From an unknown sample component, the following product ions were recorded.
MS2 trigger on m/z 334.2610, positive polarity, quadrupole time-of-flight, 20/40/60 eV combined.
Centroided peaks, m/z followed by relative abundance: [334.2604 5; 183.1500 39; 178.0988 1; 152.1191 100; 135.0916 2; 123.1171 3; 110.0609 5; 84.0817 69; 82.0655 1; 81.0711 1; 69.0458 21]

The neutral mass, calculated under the [M+H]+ assumption, is 334.2610 - 1.0073 = 333.2537 Da.
Mass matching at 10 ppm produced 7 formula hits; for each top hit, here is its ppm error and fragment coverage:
C15H32FN5O2 -0.8 ppm, 99%
C16H36N3O2P -2.4 ppm, 56%
C18H31N5O +2.6 ppm, 100%
Selected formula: C18H31N5O (error +2.6 ppm, RDBE 6).
Key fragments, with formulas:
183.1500 C10H19N2O+, loss of C8H13N3
152.1191 C8H14N3+, loss of C10H18N2O
110.0609 C6H8NO+, loss of C12H24N4
84.0817 C5H10N+, loss of C13H22N4O; tetrahydropyridinium (piperidine type)
69.0458 C3H5N2+, loss of C15H27N3O
Q: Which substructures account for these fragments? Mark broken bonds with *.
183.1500 *C(=O)NC1CC(C)(C)NC(C)(C)C1
152.1191 *N1CCCCC1c1ncc[nH]1
110.0609 *C(=O)N1CCCCC1*
84.0817 *C1CCCCN1*
Top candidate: 2-(1H-imidazol-2-yl)-N-(2,2,6,6-tetramethylpiperidin-4-yl)piperidine-1-carboxamide, C18H31N5O, SMILES CC1(C)CC(NC(=O)N2CCCCC2c2ncc[nH]2)CC(C)(C)N1
